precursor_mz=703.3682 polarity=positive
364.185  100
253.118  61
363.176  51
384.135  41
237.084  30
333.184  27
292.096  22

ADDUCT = [2M+Na]+
NEUTRAL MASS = 340.1899
FORMULA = C19H24N4O2
INSTRUMENT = Bruker timsTOF Pro 2
COLLISION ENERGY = 40 eV
CCS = 247.2
